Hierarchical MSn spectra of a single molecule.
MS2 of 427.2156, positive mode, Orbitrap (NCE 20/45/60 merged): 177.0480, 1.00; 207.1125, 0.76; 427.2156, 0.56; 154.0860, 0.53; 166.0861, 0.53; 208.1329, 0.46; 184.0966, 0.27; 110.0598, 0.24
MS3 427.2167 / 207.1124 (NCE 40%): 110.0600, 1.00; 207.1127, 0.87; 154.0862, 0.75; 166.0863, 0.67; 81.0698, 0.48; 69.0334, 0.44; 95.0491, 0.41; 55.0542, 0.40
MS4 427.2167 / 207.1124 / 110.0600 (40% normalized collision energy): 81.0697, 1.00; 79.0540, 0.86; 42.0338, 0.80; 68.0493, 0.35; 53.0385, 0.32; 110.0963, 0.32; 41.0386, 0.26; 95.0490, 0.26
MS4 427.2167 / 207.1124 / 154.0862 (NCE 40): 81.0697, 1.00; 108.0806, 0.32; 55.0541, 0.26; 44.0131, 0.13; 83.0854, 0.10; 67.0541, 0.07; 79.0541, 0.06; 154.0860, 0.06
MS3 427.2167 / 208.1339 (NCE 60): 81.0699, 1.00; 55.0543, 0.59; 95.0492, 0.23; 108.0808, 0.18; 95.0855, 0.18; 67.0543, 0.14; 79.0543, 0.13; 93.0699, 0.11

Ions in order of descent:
C23H31N4O2S+, minus C12H16N2S gives C11H15N2O2+, minus C5H7NO gives C6H8NO+
C23H31N4O2S+, minus C12H16N2S gives C11H15N2O2+, minus C3H3N gives C8H12NO2+
C23H31N4O2S+, minus C11H13N3S gives C12H18NO2+
Question: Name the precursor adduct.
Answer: [M+H]+
Question: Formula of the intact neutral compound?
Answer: C23H30N4O2S
Question: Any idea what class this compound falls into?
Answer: Piperazines
Question: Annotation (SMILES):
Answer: O=C1C2CCCCC2C(=O)N1CCCCN1CCN(c2nsc3ccccc23)CC1
Question: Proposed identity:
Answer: Perospirone
